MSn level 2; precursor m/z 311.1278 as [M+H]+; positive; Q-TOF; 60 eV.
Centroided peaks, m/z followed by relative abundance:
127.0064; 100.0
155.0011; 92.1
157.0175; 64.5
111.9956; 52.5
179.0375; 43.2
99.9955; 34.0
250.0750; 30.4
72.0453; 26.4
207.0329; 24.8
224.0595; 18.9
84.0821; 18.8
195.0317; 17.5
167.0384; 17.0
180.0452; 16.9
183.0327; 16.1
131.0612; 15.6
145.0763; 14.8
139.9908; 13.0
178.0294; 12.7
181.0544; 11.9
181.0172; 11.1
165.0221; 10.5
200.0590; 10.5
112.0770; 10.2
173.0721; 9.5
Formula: C14H19ClN4O2
Smiles: CC1NC(=O)CCC1Nc1ncc(C(=O)N(C)C)cc1Cl
